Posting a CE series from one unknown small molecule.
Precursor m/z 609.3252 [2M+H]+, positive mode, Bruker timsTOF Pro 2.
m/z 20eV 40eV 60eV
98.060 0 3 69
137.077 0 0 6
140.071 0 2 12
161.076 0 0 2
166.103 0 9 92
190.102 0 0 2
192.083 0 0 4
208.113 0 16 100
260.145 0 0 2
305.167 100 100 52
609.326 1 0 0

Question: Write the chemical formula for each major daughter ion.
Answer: 208.113 C12H15FNO+; 166.103 C10H13FN+; 98.060 C5H8NO+
Question: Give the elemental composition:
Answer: C17H21FN2O2
Question: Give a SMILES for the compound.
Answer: Cc1cc(F)cc2c1CN(C(=O)CC1CCCC(=O)N1)CC2
